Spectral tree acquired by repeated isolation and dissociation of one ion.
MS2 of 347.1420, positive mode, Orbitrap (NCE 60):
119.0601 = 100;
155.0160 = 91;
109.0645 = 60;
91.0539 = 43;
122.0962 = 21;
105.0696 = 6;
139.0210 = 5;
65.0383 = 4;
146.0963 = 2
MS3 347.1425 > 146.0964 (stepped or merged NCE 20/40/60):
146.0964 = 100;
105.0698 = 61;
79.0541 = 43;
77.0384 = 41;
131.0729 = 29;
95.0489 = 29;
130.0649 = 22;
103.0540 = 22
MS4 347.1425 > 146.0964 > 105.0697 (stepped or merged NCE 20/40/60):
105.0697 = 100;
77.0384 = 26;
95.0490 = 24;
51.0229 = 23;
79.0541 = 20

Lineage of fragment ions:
C18H23N2O3S+ -(C8H11NO3S)-> C10H12N+ -(C2H3N)-> C8H9+
{"adduct": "[M+H]+", "formula": "C18H22N2O3S", "smiles": "Cc1ccc(S(=O)(=O)NCCC(=O)Nc2c(C)cccc2C)cc1"}
